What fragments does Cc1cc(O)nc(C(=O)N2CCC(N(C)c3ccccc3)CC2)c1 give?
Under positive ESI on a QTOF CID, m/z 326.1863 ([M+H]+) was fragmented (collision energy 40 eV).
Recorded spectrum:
> 30 %:
108.045 [C6H6NO+] 136.040 [C7H6NO2+]
5–30 %:
219.113 [C12H15N2O2+] 165.066 [C8H9N2O2+]
≤ 5 %:
126.055 80.050 [C5H6N+]
